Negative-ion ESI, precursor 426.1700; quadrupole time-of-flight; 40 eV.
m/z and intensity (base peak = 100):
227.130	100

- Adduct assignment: [M+Cl]-
- Possible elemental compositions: C22H25N5O2 (-0.6 ppm), C11H28ClF2N9O2 (-4.2 ppm), C18H33NO6S (-5.8 ppm), C10H31FN9O2PS (-9.5 ppm), C16H33Cl2F2N3O (+9.5 ppm); 66 CHNOPSFCl formulas within 10 ppm
- Based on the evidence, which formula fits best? C22H25N5O2
- Assign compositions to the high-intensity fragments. 227.130 C13H15N4-
- Identify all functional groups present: alcohol; urea; benzene ring; piperidine
- Proposed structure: O=C(NCc1cccc(CO)c1)N1CCCC(c2n[nH]c(-c3ccccc3)n2)C1
